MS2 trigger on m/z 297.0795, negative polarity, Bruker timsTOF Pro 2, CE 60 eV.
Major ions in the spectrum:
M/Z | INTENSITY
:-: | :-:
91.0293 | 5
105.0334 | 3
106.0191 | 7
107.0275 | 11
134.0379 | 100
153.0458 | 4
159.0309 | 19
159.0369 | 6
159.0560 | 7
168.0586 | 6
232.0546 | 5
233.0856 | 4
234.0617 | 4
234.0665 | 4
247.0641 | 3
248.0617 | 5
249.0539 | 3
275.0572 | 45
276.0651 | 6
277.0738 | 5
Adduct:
[M-H]-
Neutral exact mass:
298.0866
Precursor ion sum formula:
C15H10FN4O2-
Which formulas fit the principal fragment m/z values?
277.0738 C15H9N4O2-, 249.0539 C14H7N3O2-, 159.0309 C7H3N4O-
Peak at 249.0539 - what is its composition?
C14H7N3O2-
Neutral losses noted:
FH (hydrogen fluoride) to 277.0738
What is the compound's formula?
C15H11FN4O2
How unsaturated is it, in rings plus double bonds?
12
What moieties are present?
amide, benzene ring, pyridine, imidazole, aryl fluoride
Annotation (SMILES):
O=C(c1ccnc2[nH]c(O)nc12)N1CCc2cccc(F)c21
